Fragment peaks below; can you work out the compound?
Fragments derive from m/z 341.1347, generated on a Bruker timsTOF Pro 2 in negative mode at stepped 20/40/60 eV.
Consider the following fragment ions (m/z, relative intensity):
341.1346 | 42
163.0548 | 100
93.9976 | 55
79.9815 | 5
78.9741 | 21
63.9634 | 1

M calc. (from [M-H]-): 341.1347 + 1.0073 = 342.1420 Da
formula_candidates=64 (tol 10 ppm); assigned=C16H23FN2O3S; error=+1.9 ppm; rdbe=6
The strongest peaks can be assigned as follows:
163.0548 C5H11N2O2S-, loss of C11H11FO
93.9976 CH4NO2S-, loss of C15H18FNO
79.9815 H2NO2S-, loss of C16H20FNO
78.9741 HNO2S-, loss of C16H21FNO
Bond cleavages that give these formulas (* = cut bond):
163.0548 *N1CCCC1CS(N)(=O)=O
93.9976 *CS(N)(=O)=O
79.9815 *S(N)(=O)=O
78.9741 *S(N)(=O)=O
The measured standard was {1-[4-(3-fluorophenyl)-3-methylbutanoyl]pyrrolidin-2-yl}methanesulfonamide (C16H23FN2O3S), SMILES CC(CC(=O)N1CCCC1CS(N)(=O)=O)Cc1cccc(F)c1.
